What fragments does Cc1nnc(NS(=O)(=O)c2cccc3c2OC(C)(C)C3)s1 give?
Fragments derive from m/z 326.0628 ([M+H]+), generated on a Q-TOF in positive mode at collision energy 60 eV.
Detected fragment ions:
146.073(4)  145.065(17) [C10H9O+]  144.058(5)  132.057(25)  131.049(48) [C9H7O+]  128.062(12) [C10H8+]  127.054(7) [C10H7+]  119.086(17) [C9H11+]  117.070(31) [C9H9+]  116.028(33) [C3H6N3S+]  115.055(23) [C9H7+]  107.049(18) [C7H7O+]  105.034(12) [C7H5O+]  104.062(24) [C8H8+]  103.054(25) [C8H7+]  93.070(5)  91.054(100) [C7H7+]  79.054(9) [C6H7+]  77.039(24) [C6H5+]  75.001(10)
